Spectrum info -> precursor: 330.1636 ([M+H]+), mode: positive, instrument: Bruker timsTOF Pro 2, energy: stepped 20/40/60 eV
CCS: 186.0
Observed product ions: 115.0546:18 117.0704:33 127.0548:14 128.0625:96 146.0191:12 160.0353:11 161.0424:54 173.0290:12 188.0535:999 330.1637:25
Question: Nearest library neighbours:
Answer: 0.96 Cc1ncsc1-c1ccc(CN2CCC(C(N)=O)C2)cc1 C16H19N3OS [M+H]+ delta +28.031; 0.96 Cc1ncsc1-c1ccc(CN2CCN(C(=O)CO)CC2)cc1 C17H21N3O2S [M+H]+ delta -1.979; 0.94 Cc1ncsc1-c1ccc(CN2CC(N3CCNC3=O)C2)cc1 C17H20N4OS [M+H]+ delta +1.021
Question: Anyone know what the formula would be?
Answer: C18H23N3OS
Question: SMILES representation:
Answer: Cc1ncsc1-c1ccc(CN2CCNC(=O)C2C(C)C)cc1
